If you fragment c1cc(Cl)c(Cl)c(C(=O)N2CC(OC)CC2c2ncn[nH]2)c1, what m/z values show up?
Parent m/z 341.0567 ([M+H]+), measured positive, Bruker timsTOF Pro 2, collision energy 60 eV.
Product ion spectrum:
TALL, over 30% | 144.961 [C6H3Cl2+], 172.956 [C7H3Cl2O+]
MEDIUM, 5 to 30% | 108.984 [C6H2Cl+], 172.967
SHORT, up to 5% | 74.015 [C6H2+], 162.972
CCS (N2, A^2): 171.9
